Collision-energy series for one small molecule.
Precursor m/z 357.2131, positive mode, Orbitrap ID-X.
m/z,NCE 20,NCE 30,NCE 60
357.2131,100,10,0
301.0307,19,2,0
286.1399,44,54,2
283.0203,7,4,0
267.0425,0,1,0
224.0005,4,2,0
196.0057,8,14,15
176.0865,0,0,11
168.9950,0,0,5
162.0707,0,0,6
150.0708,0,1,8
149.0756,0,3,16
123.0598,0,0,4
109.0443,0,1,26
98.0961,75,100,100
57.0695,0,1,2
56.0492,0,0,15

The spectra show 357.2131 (C22H27F2N2+) as the strongest signal at low energy, with 98.0961 (C6H12N+) taking its place at high energy.
Question: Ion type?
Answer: [M+H]+
Question: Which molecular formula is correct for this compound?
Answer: C22H26F2N2
Question: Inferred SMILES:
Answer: C1CCN(CCN2CCCC2)c2cc(F)ccc2C1c1ccc(F)cc1
